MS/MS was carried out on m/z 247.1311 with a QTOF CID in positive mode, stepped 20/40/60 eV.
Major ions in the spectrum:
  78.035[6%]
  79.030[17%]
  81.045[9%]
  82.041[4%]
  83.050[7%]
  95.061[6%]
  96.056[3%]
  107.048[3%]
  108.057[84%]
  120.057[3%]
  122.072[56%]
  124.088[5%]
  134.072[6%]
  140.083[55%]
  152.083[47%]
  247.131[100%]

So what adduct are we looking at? [M+H]+
Provide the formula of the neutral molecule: C11H14N6O
What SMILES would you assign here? c1n[nH]c(C2OCCC2CNc2cnccn2)n1
